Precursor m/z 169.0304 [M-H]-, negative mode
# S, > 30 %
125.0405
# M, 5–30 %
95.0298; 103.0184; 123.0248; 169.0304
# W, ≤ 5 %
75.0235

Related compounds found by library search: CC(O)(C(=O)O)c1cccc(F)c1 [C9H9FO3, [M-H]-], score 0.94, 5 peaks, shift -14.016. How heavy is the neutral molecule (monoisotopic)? 170.0379. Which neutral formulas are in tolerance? C6H9F3S (-0.2 ppm), C5H12Cl2N2 (-0.5 ppm), C8H7FO3 (-1.4 ppm); 4 CHNOPSFCl formulas within 5 ppm. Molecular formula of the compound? C8H7FO3. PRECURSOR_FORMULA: C8H6FO3-. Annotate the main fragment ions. 125.0405 C7H6FO-, 123.0248 C7H4FO-, 103.0184 C7H3O-, 95.0298 C6H4F-. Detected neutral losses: CO2 (carbon dioxide) to 125.0405, CH2O2 (formic acid (or H2O + CO)) to 123.0248. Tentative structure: c1cc(C(O)C(=O)O)ccc1F. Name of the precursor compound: 4-Fluoromandelic acid. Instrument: Orbitrap ID-X. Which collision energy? NCE 15/20/30/60 merged.
